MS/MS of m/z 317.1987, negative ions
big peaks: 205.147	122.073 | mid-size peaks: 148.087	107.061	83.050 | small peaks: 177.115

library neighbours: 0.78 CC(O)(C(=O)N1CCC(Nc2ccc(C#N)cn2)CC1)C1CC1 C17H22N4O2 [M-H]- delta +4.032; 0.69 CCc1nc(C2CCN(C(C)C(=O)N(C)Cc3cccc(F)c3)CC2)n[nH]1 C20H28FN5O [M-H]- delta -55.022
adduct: [M-H]-
candidate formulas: C17H26N4O2 (+1.3 ppm), C12H27ClN8 (+3.9 ppm), C12H26F4N4O (+5.3 ppm), C17H31FO2S (+9.7 ppm); 14 CHNOPSFCl formulas within 10 ppm
formula: C17H26N4O2
fragments: 205.147 C11H17N4-; 148.087 C8H10N3-; 122.073 C6H8N3-; 107.061 C6H7N2-; 83.050 C5H7O-
name: 2-cyclopropyl-N-[1-(2,6-dimethylpyrimidin-4-yl)piperidin-4-yl]-2-hydroxypropanamide
smiles: Cc1cc(N2CCC(NC(=O)C(C)(O)C3CC3)CC2)nc(C)n1
instrument: Bruker timsTOF Pro 2
collision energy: 40 eV
ccs: 187.7
